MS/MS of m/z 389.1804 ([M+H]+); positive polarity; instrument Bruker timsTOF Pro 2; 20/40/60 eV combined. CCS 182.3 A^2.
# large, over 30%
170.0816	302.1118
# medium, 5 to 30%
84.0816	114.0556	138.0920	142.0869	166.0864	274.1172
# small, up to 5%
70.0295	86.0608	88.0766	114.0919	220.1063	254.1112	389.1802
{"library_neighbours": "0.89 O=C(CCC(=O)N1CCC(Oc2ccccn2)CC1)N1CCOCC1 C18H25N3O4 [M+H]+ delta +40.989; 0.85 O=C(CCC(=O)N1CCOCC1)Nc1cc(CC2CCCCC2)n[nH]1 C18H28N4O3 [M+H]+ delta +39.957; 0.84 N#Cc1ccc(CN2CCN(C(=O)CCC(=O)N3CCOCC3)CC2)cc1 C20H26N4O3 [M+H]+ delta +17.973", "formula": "C17H23F3N4O3", "fragments": "302.1118 C13H15F3N3O2+, 170.0816 C8H12NO3+, 142.0869 C7H12NO2+, 114.0556 C5H8NO2+, 84.0816 C5H10N+", "neutral_losses": "C4H9NO (morpholine) to 302.1118", "smiles": "C1(n2ccc(C(F)(F)F)n2)CCCN(C(=O)CCC(=O)N2CCOCC2)C1"}
